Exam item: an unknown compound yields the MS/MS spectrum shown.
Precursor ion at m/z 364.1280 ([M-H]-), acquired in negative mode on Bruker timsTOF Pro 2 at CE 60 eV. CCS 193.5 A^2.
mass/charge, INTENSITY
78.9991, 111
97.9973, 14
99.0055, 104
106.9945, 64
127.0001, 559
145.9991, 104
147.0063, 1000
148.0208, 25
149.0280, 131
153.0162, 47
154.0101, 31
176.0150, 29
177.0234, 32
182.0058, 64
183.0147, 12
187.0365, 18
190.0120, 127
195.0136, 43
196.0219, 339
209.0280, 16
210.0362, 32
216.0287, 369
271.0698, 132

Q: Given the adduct [M-H]-, what is the neutral mass? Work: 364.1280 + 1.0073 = 365.1353 Da.
Considering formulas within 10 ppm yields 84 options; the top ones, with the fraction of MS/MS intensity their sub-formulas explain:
C18H18F3N3O2 +0.5 ppm, 100%
C19H22F2NO2P -0.9 ppm, 100%
C16H23N5OS2 +2.4 ppm, 97%
Fragment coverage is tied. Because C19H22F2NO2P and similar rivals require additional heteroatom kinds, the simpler C18H18F3N3O2 is chosen (+0.5 ppm; RDBE 10).
Explained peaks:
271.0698 C12H10F3N2O2-, loss of C6H7N
216.0287 C9H5F3NO2-, loss of C9H12N2
196.0219 C9H4F2NO2-, loss of C9H13FN2
190.0120 C7H3F3NO2-, loss of C11H14N2
147.0063 C6H2F3O-, loss of C12H15N3O
145.9991 C6HF3O-, loss of C12H16N3O
127.0001 C6HF2O-, loss of C12H16FN3O
It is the C18H18F3N3O2 compound drawn as O=C(NC1CCN(Cc2ccncc2)CC1)c1cc(F)c(F)c(O)c1F.
